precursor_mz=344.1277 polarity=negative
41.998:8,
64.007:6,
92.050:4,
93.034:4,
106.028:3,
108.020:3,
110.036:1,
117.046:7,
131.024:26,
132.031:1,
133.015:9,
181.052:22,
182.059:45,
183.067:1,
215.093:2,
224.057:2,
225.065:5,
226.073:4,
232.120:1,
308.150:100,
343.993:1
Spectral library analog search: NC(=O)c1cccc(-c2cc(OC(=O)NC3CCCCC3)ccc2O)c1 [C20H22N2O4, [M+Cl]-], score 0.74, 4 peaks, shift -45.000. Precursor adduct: [M+Cl]-. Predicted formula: C17H19N5O. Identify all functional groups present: benzene ring; imidazole; pyrimidine. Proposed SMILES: c1ccc(Oc2nc(NC3CCCCC3)c3[nH]cnc3n2)cc1. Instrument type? Orbitrap ID-X, MSn scans merged into one pseudo-MS2. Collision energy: stepped or merged NCE 15/20/40/60.
